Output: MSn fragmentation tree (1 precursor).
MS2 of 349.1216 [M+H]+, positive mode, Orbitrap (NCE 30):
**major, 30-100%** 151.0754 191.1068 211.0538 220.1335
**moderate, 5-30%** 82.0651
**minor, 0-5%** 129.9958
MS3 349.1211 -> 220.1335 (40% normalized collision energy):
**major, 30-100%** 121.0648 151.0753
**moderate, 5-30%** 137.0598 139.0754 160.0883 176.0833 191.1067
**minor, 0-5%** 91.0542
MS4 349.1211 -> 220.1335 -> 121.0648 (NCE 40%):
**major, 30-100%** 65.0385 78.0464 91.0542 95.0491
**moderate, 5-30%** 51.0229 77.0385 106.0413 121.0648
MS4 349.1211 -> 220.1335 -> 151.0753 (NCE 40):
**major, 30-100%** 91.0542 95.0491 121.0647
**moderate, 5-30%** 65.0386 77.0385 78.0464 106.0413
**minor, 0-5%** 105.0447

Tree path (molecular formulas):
C17H21N2O4S+ -(C4H3NO2S)-> C13H18NO2+ -(C5H9NO)-> C8H9O+
C17H21N2O4S+ -(C4H3NO2S)-> C13H18NO2+ -(C4H7N)-> C9H11O2+
Determine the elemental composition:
C17H20N2O4S
Structure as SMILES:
COc1ccc(C2CCCN2Cc2nc(C(=O)O)cs2)c(OC)c1
